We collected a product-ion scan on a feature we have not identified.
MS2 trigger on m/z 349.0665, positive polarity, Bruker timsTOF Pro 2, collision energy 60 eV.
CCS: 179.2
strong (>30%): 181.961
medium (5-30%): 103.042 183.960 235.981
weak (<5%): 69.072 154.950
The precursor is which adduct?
[M+H]+
Proposed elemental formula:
C15H17BrN4O
2D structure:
CC1(C(=O)NCc2nc(-c3ccc(Br)cc3)n[nH]2)CCC1
Best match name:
N-{[3-(4-bromophenyl)-1H-1,2,4-triazol-5-yl]methyl}-1-methylcyclobutane-1-carboxamide
